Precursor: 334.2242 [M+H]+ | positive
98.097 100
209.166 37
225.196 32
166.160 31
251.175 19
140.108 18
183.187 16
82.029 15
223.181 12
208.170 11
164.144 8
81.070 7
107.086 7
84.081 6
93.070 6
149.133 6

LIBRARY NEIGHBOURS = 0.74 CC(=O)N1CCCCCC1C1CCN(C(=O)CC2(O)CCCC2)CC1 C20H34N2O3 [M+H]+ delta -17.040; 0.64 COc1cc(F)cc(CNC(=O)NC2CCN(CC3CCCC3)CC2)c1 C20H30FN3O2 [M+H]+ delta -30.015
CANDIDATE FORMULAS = C17H27N5O2 (+1.3 ppm), C17H35NOS2 (+2.8 ppm), C12H28ClN9 (+3.9 ppm), C15H26F3N5 (+8.7 ppm); 12 CHNOPSFCl formulas within 10 ppm
FORMULA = C17H27N5O2
SMILES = CC(=O)N1CCCCCC1C1CCN(C(=O)c2cnnn2C)CC1
INSTRUMENT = Bruker timsTOF Pro 2
COLLISION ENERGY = 40 eV
CCS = 179.0
